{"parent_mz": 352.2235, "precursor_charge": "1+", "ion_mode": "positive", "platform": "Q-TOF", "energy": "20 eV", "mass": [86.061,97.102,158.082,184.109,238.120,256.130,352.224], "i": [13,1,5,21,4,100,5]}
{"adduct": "[M+H]+", "neutral_mass": "351.2158", "formula": "C18H29N3O4", "smiles": "CCc1nnc(C2CC(O)CN2C(=O)C(C)OC2CCCCCC2)o1"}
